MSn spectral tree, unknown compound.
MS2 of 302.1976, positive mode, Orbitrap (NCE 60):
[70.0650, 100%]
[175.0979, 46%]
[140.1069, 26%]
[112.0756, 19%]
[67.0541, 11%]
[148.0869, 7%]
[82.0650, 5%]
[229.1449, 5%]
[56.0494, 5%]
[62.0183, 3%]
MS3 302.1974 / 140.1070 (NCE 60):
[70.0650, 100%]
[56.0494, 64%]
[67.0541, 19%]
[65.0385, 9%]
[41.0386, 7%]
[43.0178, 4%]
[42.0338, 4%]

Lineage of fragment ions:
C16H24N5O+, minus C8H10N4 gives C8H14NO+
Adduct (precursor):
[M+H]+
What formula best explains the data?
C16H23N5O
What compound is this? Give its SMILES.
CC(=O)N(C)C1CCN(c2cc(C)nc3cc(C)nn23)CC1
